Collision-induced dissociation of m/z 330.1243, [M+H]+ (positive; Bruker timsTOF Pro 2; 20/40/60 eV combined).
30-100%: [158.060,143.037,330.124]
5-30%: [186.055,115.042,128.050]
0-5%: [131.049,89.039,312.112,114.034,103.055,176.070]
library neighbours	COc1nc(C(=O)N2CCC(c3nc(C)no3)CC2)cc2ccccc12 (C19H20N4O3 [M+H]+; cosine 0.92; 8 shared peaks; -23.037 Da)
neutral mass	329.1164
candidate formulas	C13H15N9S (-0.3 ppm), C20H15N3O2 (+1.8 ppm), C9H18ClF2N7O2 (-2.5 ppm), C11H18F3N3O5 (-8.6 ppm); 56 CHNOPSFCl formulas within 10 ppm
formula	C20H15N3O2
fragments	186.055 C11H8NO2+; 158.060 C10H8NO+; 143.037 C9H5NO+; 128.050 C9H6N+; 115.042 C8H5N+
smiles	COc1nc(C(=O)Nc2ccc3ccccc3n2)cc2ccccc12
